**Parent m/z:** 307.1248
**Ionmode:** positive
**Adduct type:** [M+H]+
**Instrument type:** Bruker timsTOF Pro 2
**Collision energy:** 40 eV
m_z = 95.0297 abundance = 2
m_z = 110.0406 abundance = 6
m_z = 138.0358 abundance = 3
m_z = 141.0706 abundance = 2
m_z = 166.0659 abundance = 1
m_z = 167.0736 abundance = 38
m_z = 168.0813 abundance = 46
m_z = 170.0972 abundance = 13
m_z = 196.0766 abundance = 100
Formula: C19H15FN2O
Smiles: Cc1c(C(=O)Nc2cccc(F)c2)cccc1-c1ccccn1
